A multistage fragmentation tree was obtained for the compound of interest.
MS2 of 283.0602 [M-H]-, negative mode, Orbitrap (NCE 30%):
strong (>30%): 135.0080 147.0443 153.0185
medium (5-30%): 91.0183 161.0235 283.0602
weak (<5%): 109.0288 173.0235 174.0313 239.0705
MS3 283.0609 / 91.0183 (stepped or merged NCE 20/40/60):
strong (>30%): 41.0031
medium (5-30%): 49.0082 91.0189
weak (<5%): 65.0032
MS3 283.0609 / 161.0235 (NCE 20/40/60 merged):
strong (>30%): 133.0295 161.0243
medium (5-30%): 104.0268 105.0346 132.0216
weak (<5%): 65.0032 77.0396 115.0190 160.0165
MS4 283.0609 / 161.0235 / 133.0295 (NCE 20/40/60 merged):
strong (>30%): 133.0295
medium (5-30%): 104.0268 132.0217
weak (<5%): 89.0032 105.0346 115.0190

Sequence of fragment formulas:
C16H11O5-, minus C10H8O4 gives C6H3O-
C16H11O5-, minus C7H6O2 gives C9H5O3-, minus CO gives C8H5O2-
formula: C16H12O5
class: Phenylpropanoids and polyketides > Homoisoflavonoids
np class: Shikimates and Phenylpropanoids; Flavonoids
smiles: O=C1C(=Cc2ccc(O)c(O)c2)COc2cc(O)ccc21
name: Sappanone a
